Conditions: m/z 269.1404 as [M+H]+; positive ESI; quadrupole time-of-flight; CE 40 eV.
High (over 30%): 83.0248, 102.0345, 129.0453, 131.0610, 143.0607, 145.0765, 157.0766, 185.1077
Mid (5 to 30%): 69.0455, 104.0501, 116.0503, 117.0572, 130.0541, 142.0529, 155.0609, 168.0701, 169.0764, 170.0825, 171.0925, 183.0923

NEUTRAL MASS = 268.1324
PRECURSOR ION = C15H17N4O+
FRAGMENTS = 185.1077 C12H13N2+; 157.0766 C10H9N2+; 145.0765 C9H9N2+; 143.0607 C9H7N2+; 131.0610 C8H7N2+; 129.0453 C8H5N2+; 102.0345 C7H4N+; 83.0248 C3H3N2O+
FORMULA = C15H16N4O
RDBE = 10
GROUPS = aniline nitrogen; nitrile; benzene ring; piperidine
SMILES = Cc1noc(C2CCCN(c3ccc(C#N)cc3)C2)n1
